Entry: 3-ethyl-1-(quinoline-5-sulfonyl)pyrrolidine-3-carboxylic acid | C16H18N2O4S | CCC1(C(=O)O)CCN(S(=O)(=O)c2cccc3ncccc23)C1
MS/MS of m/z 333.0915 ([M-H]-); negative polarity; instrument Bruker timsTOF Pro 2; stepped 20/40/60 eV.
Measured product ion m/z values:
128.0506 [45%] 143.0613 [5%] 144.0456 [3%] 192.0127 [41%] 207.0232 [5%]
289.1025 [100%] 333.0919 [21%]
CCS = 174.1
